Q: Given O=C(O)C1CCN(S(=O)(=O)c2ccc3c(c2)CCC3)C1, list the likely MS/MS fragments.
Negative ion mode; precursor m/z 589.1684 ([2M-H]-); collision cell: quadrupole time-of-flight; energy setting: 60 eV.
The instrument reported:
m/e, RA
181.0325, 12
196.0430, 14
250.0905, 100
294.0800, 8
